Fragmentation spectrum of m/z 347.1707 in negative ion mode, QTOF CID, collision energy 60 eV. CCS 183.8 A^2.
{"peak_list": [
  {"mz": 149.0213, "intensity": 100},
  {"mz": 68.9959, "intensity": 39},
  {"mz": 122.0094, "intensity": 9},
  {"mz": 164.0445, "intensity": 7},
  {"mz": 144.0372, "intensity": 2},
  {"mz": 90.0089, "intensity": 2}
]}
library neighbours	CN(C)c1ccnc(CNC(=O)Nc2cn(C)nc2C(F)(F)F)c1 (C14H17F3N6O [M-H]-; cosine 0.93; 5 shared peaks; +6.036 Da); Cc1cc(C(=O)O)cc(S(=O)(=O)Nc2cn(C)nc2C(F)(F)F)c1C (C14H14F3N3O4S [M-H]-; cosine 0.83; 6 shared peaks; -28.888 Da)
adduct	[M-H]-
formula	C15H23F3N4O2
rdbe	5
smiles	Cn1cc(NC(=O)NCCC2CCC(C)(C)CO2)c(C(F)(F)F)n1
